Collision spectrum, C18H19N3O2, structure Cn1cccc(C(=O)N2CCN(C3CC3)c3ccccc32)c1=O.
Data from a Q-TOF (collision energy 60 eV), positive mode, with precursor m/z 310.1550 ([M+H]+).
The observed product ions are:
| m/z | rel. int. |
|---|---|
| 136.0403 | 100 |
| 108.0453 | 29 |
| 78.0348 | 19 |
| 80.0503 | 11 |
| 173.1083 | 11 |
| 106.0298 | 5 |
| 145.0786 | 2 |
